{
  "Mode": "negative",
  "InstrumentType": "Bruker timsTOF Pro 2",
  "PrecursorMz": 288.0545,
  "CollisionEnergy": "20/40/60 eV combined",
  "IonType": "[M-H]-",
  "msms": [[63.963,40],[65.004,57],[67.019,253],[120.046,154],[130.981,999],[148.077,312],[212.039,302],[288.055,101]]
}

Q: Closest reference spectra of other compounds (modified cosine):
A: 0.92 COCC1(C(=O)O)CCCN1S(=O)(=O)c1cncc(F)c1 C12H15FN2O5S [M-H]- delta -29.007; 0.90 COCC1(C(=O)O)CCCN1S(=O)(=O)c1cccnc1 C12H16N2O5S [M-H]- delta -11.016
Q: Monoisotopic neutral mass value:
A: 289.0620
Q: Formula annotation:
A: C11H15NO6S
Q: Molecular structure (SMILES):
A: C(=O)(O)C1(COC)CCCN1S(=O)(=O)c1ccco1
Q: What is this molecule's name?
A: 1-(furan-2-sulfonyl)-2-(methoxymethyl)pyrrolidine-2-carboxylic acid
